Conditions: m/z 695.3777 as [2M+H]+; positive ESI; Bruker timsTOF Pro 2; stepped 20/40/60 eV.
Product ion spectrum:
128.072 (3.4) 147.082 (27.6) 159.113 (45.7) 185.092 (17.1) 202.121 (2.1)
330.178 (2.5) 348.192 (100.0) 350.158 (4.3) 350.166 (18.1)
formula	C18H25N3O4
fragments	348.192 C18H26N3O4+, 185.092 C8H13N2O3+, 159.113 C7H15N2O2+, 147.082 C10H11O+, 128.072 C6H10NO2+
smiles	CNC(=O)CC1CN(C(=O)NCc2ccc3c(c2)CCOC3)CC1O
